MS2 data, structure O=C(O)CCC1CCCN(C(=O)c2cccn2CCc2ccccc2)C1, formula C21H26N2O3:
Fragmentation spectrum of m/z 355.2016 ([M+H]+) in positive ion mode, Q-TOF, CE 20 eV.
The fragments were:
140.108[34];
184.098[2];
198.092[86];
355.202[100]
